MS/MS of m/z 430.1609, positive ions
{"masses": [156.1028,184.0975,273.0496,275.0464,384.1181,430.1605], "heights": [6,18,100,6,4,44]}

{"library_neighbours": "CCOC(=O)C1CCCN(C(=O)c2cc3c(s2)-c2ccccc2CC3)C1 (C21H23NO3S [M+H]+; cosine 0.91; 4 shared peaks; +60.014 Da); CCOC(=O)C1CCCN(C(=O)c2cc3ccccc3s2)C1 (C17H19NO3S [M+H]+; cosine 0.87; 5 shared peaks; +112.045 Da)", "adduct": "[M+H]+", "neutral_mass": "429.1522", "candidate_formulas": "C20H21F2N7S (-2.6 ppm), C22H24FN3O3S (+3.2 ppm), C11H26F3N5O7S (+7.3 ppm), C18H26ClFN5O2P (+9.2 ppm); 172 CHNOPSFCl formulas within 10 ppm", "formula": "C22H24FN3O3S", "rdbe": "12", "groups": "ester; amide; benzene ring; piperidine; thiophene; pyrazole; aryl fluoride", "smiles": "CCOC(=O)C1CCCN(C(=O)c2cc3c(C)nn(Cc4ccc(F)cc4)c3s2)C1", "instrument": "Bruker timsTOF Pro 2", "collision_energy": "20 eV", "ccs": "204.8"}
